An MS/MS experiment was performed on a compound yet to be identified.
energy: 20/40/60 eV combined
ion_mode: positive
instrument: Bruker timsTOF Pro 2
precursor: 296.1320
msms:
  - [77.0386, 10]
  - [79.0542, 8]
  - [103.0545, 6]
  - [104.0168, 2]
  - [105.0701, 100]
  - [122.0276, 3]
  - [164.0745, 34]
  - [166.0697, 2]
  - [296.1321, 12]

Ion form [M+H]+; neutral M computed as 296.1320 - 1.0073 = 295.1247.
Against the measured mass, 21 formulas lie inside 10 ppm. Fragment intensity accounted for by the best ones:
C13H15F2N5O +0.9 ppm, 98%
C15H19ClFN3 -1.5 ppm, 98%
C15H21NO3S +1.7 ppm, 99%
C16H14FN5 +4.7 ppm, 98%
Although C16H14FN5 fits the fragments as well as C15H21NO3S does, the formula is C15H21NO3S (+1.7 ppm, RDBE 6).
Explained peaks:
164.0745 C6H14NO2S+, loss of C9H8O
105.0701 C8H9+, loss of C7H13NO3S
103.0545 C8H7+, loss of C7H15NO3S
79.0542 C6H7+, loss of C9H15NO3S
77.0386 C6H5+, loss of C9H17NO3S; phenyl
Substructures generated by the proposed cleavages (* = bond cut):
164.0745 *N1CCC(C)S(=O)(=O)CC1
105.0701 *Cc1cccc(C)c1
103.0545 *Cc1cccc(C)c1
79.0542 *c1cccc(*)c1
Structure: Cc1cccc(CC(=O)N2CCC(C)S(=O)(=O)CC2)c1 (C15H21NO3S).
